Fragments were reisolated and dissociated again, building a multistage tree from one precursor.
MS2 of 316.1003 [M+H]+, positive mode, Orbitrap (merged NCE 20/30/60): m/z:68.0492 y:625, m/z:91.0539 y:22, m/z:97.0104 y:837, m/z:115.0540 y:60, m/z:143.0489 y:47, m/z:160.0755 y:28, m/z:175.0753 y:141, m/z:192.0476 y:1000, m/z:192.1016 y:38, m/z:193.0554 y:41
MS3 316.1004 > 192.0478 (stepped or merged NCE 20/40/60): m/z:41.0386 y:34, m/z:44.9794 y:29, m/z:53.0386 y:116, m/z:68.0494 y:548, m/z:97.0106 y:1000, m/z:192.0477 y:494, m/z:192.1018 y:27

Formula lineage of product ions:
C17H18NO3S+ -(C7H8O2)-> C10H10NOS+
FORMULA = C17H17NO3S
SMILES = COc1ccccc1OCC#CCNC(=O)Cc1cccs1
